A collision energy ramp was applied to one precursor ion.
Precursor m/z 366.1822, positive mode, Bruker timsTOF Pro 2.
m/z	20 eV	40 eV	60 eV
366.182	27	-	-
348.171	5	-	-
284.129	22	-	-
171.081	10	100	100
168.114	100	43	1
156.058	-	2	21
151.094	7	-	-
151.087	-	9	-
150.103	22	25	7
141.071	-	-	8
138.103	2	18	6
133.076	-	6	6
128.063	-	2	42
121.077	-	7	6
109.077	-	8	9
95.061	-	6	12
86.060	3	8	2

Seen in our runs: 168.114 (C8H14N3O+) tops the low-energy scan, 171.081 (C12H11O+) tops the high-energy scan.
{"adduct": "[M+H]+", "fragments": "284.129 C17H18NO3+; 171.081 C12H11O+; 168.114 C8H14N3O+; 150.103 C8H12N3+; 138.103 C7H12N3+; 128.063 C10H8+; 95.061 C5H7N2+", "formula": "C21H23N3O3", "smiles": "COc1ccc2cccc(CC(=O)NC3CCOC3c3cnn(C)c3)c2c1"}
